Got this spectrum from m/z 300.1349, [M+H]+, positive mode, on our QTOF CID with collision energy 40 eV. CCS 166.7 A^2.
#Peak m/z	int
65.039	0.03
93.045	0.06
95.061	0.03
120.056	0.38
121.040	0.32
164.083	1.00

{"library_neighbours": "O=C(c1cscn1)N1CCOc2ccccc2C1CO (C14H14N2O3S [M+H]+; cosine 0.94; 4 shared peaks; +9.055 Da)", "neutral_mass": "299.1270", "formula": "C16H17N3O3", "fragments": "164.083 C8H10N3O+; 121.040 C6H5N2O+; 120.056 C6H6N3+", "smiles": "COc1ccc2c(c1)OCCN(C(=O)c1ccc(C)nn1)C2", "name": "8-methoxy-4-(6-methylpyridazine-3-carbonyl)-2,3,4,5-tetrahydro-1,4-benzoxazepine"}
